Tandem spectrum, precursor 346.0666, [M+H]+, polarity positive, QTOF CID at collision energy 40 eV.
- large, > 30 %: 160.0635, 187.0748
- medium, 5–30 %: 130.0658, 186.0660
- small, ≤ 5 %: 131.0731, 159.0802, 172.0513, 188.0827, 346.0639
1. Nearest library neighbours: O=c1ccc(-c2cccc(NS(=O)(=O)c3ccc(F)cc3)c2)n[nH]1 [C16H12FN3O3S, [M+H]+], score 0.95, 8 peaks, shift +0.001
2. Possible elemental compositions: C10H12ClN7O5 (+1.4 ppm), C15H17ClFNO3S (-2.5 ppm), C16H12FN3O3S (+2.8 ppm), C12H16F4NO2PS (+5.1 ppm); 107 CHNOPSFCl formulas within 10 ppm
3. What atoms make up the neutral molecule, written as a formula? C16H12FN3O3S
4. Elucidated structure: O=c1ccc(-c2cccc(NS(=O)(=O)c3cccc(F)c3)c2)n[nH]1
